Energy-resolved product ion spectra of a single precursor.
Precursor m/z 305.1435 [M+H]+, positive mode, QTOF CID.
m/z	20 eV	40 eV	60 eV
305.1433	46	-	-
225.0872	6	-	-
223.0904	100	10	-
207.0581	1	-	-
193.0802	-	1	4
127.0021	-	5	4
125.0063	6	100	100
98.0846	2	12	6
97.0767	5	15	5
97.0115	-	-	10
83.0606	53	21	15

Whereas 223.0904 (C11H15N2OS+) is the most intense fragment under gentle conditions, 125.0063 (C6H5OS+) prevails under harsh ones.
- Exercise: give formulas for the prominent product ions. 223.0904 C11H15N2OS+; 125.0063 C6H5OS+; 98.0846 C5H10N2+; 97.0767 C5H9N2+; 97.0115 C5H5S+; 83.0606 C4H7N2+
- what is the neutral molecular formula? C15H20N4OS
- Deduced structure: c1(C(=O)N2CCN(C)C(c3nccn3C)C2)ccc(C)s1
- What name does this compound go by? 1-methyl-2-(1-methyl-1H-imidazol-2-yl)-4-(5-methylthiophene-2-carbonyl)piperazine
